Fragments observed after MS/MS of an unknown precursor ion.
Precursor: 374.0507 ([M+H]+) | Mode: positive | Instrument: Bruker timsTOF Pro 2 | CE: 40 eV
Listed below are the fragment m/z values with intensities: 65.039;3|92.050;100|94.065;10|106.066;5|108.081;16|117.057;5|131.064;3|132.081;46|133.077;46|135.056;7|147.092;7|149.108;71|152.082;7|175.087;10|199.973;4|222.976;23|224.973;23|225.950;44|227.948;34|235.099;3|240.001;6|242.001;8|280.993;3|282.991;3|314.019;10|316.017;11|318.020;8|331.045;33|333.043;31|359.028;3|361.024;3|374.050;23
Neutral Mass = 373.0426
Formula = C17H16BrN3O2
Groups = urea; benzene ring; pyridine; aryl bromide
Name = 6-bromo-9-methyl-10-[(pyridin-3-yl)methyl]-8-oxa-10,12-diazatricyclo[7.3.1.0,2,7]trideca-2,4,6-trien-11-one
Smiles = c1ccncc1CN1C(=O)NC2CC1(C)Oc1c(Br)cccc12
